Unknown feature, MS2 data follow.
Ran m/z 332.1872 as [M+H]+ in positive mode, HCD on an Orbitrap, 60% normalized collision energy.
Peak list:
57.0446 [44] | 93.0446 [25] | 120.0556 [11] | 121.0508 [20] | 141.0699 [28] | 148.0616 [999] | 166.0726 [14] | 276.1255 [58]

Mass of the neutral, [M+H]+ basis: 332.1872 - 1.0073 = 331.1799 Da
5 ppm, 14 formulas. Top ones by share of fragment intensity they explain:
C20H21N5 +0.7 ppm, 99%
C17H22FN5O -2.8 ppm, 100%
C19H26ClN3 -4.8 ppm, 14%
Tied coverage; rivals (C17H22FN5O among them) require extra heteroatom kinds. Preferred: C20H21N5, +0.7 ppm, RDBE 13.
Assign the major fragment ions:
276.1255 C16H14N5+, loss of butene (C4H8)
148.0616 C6H6N5+, loss of C14H16
In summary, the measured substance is c12ccccc1cccc2Cc1nn(C(C)(C)C)c2ncnc(N)c12, of composition C20H21N5.
